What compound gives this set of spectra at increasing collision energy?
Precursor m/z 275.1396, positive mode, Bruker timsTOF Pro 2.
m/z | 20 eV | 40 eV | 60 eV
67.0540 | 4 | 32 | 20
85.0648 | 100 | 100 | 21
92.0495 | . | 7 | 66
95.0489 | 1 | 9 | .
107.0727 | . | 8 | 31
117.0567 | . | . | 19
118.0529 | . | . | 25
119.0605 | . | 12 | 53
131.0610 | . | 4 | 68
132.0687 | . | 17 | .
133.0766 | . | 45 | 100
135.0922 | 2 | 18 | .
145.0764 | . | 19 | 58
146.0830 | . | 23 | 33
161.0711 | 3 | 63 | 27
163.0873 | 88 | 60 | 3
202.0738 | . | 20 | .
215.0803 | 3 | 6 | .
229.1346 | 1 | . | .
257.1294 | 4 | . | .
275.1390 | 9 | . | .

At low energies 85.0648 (C5H9O+) dominates the spectrum; 133.0766 (C8H9N2+) does so at high energies.
- Which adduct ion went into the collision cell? [M+H-CH3OH]+
- Composition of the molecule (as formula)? C16H22N2O4
- Please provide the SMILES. CCOc1ccccc1C(=O)NCC(=O)N1CCOC(C)C1
